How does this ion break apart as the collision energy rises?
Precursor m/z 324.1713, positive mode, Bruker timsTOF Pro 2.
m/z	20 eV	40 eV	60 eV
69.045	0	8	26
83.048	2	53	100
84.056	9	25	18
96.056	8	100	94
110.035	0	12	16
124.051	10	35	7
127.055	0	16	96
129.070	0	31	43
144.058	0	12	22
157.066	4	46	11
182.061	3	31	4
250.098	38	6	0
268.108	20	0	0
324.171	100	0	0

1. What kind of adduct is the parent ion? [M+H]+
2. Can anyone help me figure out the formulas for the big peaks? 268.108 C15H14N3O2+; 250.098 C15H12N3O+; 182.061 C12H8NO+; 157.066 C11H9O+; 144.058 C8H6N3+; 129.070 C10H9+; 127.055 C10H7+; 124.051 C5H6N3O+
3. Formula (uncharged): C19H21N3O2
4. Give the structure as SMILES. CC(C)Cn1nccc1NC(=O)COc1ccc2ccccc2c1
